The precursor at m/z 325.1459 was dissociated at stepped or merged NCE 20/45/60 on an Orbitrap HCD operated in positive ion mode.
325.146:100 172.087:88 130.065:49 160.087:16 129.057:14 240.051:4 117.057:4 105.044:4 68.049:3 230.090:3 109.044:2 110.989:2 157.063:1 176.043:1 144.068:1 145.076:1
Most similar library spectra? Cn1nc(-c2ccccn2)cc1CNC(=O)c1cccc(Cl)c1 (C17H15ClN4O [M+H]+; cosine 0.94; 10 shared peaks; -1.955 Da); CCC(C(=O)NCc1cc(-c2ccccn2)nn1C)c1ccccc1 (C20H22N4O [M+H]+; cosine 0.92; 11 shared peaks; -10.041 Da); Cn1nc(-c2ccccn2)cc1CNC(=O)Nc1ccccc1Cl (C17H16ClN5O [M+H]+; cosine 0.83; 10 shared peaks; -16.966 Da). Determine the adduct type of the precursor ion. [M+H]+. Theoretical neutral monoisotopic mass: 324.1386. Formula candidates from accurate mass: C18H17FN4O (0.0 ppm), C10H19ClF2N8 (-0.9 ppm), C15H26F2OS2 (-2.1 ppm), C17H24O4S (-2.8 ppm); 22 CHNOPSFCl formulas within 5 ppm. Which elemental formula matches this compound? C18H17FN4O. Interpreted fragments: 172.087 C10H10N3+; 160.087 C9H10N3+; 130.065 C9H8N+. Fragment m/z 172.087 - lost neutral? C8H8FNO. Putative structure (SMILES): Cn1nc(-c2ccccn2)cc1CNC(=O)Cc1ccc(F)cc1.
